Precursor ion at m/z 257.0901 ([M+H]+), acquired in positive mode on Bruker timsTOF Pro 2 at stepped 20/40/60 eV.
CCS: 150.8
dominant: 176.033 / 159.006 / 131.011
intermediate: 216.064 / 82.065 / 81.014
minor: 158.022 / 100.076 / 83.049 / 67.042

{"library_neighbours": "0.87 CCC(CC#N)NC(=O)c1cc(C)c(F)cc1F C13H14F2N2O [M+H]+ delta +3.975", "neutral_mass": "256.0823", "candidate_formulas": "C7H9FN8O2 (-1.7 ppm), C12H11F3N2O (+1.9 ppm), C14H12N2O3 (-7.7 ppm), C9H12N4O5 (+8.0 ppm), C9H20O4S2 (+9.9 ppm); 25 CHNOPSFCl formulas within 10 ppm", "formula": "C12H11F3N2O", "fragments": "216.064 C10H9F3NO+, 176.033 C7H5F3NO+, 159.006 C7H2F3O+, 131.011 C6H2F3+, 82.065 C5H8N+", "smiles": "CCC(CC#N)NC(=O)c1cc(F)c(F)cc1F"}
